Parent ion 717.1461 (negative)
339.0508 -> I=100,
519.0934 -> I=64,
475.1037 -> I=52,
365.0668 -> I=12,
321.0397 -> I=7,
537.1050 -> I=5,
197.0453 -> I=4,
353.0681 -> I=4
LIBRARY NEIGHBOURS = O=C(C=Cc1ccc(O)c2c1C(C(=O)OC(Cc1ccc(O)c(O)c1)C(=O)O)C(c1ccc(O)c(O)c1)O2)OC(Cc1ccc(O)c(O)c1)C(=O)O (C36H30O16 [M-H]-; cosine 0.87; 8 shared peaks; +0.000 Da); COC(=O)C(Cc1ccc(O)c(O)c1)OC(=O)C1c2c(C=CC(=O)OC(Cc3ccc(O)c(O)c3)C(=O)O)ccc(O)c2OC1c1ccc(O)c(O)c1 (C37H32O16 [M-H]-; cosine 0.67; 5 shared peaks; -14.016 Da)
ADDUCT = [M-H]-
FORMULA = C36H30O16
RDBE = 22
CLASS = Lignans, neolignans and related compounds > Aryltetralin lignans
NP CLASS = Shikimates and Phenylpropanoids > Lignans
SMILES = O=C(OC(Cc1ccc(O)c(O)c1)C(=O)O)C1=Cc2cc(O)c(O)cc2C(c2ccc(O)c(O)c2)C1C(=O)OC(Cc1ccc(O)c(O)c1)C(=O)O
NAME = Rabdosiin
INSTRUMENT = Orbitrap ID-X
COLLISION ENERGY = 20% (normalized)
